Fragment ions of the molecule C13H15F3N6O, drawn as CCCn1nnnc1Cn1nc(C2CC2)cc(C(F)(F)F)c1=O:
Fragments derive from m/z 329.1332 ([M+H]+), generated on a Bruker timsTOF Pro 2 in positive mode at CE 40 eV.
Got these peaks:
(120.045 22.2) (141.041 17.5) (142.047 13.9) (161.047 17.2) (168.026 17.7) (169.042 11.3) (170.042 14.2) (188.033 21.1) (189.040 64.6) (197.053 9.8) (217.059 100.0) (244.070 13.7)
